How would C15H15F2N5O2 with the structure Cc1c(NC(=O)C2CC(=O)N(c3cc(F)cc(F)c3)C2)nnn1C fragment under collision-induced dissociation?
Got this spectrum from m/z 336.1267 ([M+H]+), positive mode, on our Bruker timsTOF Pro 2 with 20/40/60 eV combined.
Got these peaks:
strong (>30%): 142.0470 195.0886 336.1281
medium (5-30%): 113.0745 125.0722 167.0895 196.0574 207.0885
